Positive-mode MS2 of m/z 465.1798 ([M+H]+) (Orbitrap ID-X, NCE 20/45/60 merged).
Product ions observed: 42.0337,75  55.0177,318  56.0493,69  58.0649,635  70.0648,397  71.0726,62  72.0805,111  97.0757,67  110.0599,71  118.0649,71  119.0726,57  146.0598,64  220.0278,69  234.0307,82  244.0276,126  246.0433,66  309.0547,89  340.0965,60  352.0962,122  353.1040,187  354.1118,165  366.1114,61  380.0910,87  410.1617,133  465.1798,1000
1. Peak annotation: 70.0648 C4H8N+, 58.0649 C3H8N+, 55.0177 C3H3O+
2. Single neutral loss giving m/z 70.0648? C20H18ClN5O2
3. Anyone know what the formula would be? C24H25ClN6O2
4. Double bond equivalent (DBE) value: 15
5. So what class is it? Organoheterocyclic compounds > Diazinanes > Piperazines
6. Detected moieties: amide; tertiary amine; aniline nitrogen; benzene ring; piperazine; pyrimidine; aryl chloride
7. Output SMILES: C=CC(=O)Nc1cccc(Oc2nc(Nc3ccc(N4CCN(C)CC4)cc3)ncc2Cl)c1
